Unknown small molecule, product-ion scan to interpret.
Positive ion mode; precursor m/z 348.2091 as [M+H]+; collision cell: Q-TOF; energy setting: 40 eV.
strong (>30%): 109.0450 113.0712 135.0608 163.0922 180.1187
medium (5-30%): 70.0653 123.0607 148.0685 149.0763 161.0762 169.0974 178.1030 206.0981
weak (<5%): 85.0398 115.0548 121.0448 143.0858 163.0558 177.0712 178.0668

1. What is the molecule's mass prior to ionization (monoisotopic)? 347.2009
2. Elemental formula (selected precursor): C19H27FN3O2+
3. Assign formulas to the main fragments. 180.1187 C11H15FN+; 163.0922 C11H12F+; 135.0608 C9H8F+; 113.0712 C5H9N2O+; 109.0450 C7H6F+
4. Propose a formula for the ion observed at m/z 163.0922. C11H12F+
5. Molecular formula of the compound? C19H26FN3O2
6. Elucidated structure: C(C)C(=O)N1CCC(NC(=O)N2CCC(c3cccc(F)c3)CC2)C1
